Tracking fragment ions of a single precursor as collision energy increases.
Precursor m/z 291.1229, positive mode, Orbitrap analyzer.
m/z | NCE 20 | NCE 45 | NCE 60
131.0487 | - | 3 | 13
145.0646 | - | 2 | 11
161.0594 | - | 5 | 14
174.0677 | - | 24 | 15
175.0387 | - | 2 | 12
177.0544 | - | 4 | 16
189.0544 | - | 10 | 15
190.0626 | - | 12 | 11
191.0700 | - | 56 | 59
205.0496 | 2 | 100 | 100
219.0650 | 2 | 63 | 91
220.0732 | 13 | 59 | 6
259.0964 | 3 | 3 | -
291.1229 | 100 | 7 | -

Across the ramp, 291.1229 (C16H19O5+) is the base peak at the low end and 205.0496 (C11H9O4+) at the high end.
{"adduct": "[M+H]+", "fragments": "220.0732 C12H12O4+; 219.0650 C12H11O4+; 205.0496 C11H9O4+; 191.0700 C11H11O3+; 190.0626 C11H10O3+; 189.0544 C11H9O3+; 177.0544 C10H9O3+; 175.0387 C10H7O3+", "formula": "C16H18O5", "class": "Phenylpropanoids and polyketides > Coumarins and derivatives", "np_class": "Shikimates and Phenylpropanoids; Coumarins", "name": "(-)-Toddanol", "smiles": "o1c(=O)ccc2c(OC)c(CC(O)C(=C)C)c(OC)cc12"}
